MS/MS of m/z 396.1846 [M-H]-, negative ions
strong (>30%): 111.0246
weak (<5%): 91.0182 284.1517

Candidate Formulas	C14H29F5N3O2P (+0.3 ppm), C21H24FN5O2 (+1.2 ppm), C18H30F3NO3S (+5.1 ppm), C13H29ClFN9S (-5.1 ppm), C10H26F3N7O6 (+5.6 ppm); 67 CHNOPSFCl formulas within 10 ppm
Formula	C21H24FN5O2
Smiles	Cc1nn(C)c(C)c1-c1cc(C(=O)N2CCCC2COc2ccc(F)cc2)[nH]n1
Instrument	Bruker timsTOF Pro 2
Collision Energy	40 eV
Ccs	213.6
